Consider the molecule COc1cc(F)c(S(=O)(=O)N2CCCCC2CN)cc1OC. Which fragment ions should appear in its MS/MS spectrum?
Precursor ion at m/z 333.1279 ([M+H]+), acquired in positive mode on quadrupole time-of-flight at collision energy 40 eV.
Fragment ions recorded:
  m/z (Th)  Abundance        Ion
   77.0393          5
   79.0548          3
   84.0371          2
   84.0809          7    C5H10N+
   95.0298          3     C6H4F+
   96.0814          3    C6H10N+
   97.0454          8     C6H6F+
   98.0969          5    C6H12N+
  112.0324          8    C6H5FO+
  125.0409          4
  127.0562          7    C7H8FO+
  128.0278          3
  140.0276          6   C7H5FO2+
  143.0511         18   C7H8FO2+
  155.0511        100   C8H8FO2+
  171.0459         66
  219.0131         12  C8H8FO4S+
CCS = 177.8
